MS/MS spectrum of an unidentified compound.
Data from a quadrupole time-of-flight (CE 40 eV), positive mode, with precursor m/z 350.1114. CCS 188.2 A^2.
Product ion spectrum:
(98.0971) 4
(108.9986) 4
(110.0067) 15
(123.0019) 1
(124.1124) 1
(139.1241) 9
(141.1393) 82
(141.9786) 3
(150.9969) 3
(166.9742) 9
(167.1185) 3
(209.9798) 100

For [M+H]+ the neutral molecule weighs 350.1114 - 1.0073 = 349.1041.
Neutral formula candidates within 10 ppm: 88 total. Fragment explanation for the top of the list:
C10H22F2N3O4PS +1.3 ppm, 91%
C11H16FN5O7 +2.1 ppm, 90%
C9H18F3N5O4S +2.8 ppm, 92%
C15H19N5OS2 +2.9 ppm, 100%
C14H21ClFN3O2S +4.1 ppm, 99%
Tied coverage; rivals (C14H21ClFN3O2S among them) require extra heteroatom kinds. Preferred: C15H19N5OS2, +2.9 ppm, RDBE 9.
Peak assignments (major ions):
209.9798 C7H4N3OS2+, loss of C8H16N2
167.1185 C9H15N2O+, loss of C6H5N3S2
166.9742 C6H3N2S2+, loss of C9H17N3O
141.1393 C8H17N2+, loss of C7H3N3OS2
139.1241 C8H15N2+, loss of C7H5N3OS2
98.0971 C6H12N+, loss of C9H8N4OS2
Fragment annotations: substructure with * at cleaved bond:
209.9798 *C(=O)Nc1nnc(-c2ccsc2)s1
167.1185 *C(=O)N1CCN2CCCCC2C1
166.9742 *c1nnc(-c2ccsc2)s1
141.1393 *N1CCN2CCCCC2C1
Spectrum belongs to N-[5-(thiophen-3-yl)-1,3,4-thiadiazol-2-yl]-octahydro-1H-pyrido[1,2-a]pyrazine-2-carboxamide (C15H19N5OS2); structure given as O=C(Nc1nnc(-c2ccsc2)s1)N1CCN2CCCCC2C1.
